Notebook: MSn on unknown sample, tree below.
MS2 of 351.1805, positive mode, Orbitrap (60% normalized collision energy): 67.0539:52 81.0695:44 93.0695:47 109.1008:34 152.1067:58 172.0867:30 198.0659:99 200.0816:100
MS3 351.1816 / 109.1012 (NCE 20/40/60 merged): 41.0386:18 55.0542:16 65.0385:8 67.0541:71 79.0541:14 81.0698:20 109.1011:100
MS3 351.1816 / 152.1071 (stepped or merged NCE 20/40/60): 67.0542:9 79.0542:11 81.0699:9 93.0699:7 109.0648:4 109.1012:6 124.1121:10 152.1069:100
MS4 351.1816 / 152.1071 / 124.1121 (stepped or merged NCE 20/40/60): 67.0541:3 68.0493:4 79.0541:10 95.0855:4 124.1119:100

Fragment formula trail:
C20H23N4O2+, minus C12H10N4O2 gives C8H13+
C20H23N4O2+, minus C11H9N3O gives C9H14NO+, minus CO gives C8H14N+
1. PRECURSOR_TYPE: [M+H]+
2. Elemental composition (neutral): C20H22N4O2
3. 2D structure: O=C(CC1CC2CCC(C1)N2)Nc1ccc2nc(-c3ccco3)[nH]c2c1
